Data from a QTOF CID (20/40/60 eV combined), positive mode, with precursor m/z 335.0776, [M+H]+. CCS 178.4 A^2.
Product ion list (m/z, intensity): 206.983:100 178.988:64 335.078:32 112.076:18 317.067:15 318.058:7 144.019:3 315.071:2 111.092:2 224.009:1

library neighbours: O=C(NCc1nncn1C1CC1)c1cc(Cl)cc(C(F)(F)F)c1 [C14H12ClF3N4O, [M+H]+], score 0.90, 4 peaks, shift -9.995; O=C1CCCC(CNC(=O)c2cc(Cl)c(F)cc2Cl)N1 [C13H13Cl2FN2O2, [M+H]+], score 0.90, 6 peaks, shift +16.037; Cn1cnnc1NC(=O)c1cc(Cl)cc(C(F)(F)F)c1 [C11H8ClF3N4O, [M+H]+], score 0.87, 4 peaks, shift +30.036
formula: C14H14ClF3N2O2
precursor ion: C14H15ClF3N2O2+
fragments: 317.067 C14H13ClF3N2O+; 206.983 C8H3ClF3O+; 178.988 C7H3ClF3+; 144.019 C7H3F3+; 112.076 C6H10NO+
smiles: CC1(CNC(=O)c2ccc(Cl)c(C(F)(F)F)c2)CCC(=O)N1
